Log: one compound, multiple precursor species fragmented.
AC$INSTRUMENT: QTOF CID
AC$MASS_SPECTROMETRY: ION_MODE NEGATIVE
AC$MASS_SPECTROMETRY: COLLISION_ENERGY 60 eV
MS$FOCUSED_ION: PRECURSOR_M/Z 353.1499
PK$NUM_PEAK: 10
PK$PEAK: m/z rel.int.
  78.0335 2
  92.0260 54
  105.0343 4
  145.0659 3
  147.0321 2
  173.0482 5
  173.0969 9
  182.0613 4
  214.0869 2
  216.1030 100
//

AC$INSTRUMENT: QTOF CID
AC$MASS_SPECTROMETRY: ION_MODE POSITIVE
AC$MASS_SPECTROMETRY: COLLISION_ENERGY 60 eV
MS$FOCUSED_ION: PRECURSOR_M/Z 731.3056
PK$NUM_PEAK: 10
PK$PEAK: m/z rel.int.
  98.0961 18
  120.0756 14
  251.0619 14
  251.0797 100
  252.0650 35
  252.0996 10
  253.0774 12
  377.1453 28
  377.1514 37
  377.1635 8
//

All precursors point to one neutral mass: 354.1572 from 353.1499 as [M-H]-; 354.1582 from 731.3056 as [2M+Na]+.
{"formula": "C20H22N2O4", "fragments": "from the [2M+Na]+ precursor, 252.0996 C14H15NNaO2+, 252.0650 C15H10NO3+, 251.0797 C13H12N2NaO2+, 98.0961 C6H12N+", "smiles": "N(C(=O)c1cccc(OCc2cccnc2)c1)C1(C(=O)O)CCCCC1"}
